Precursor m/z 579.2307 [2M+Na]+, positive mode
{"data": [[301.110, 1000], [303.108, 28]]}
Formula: C13H18N4OS
Fragments: 301.110 C13H18N4NaOS+
Instrument: Bruker timsTOF Pro 2
Collision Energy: stepped 20/40/60 eV
Ccs: 244.2
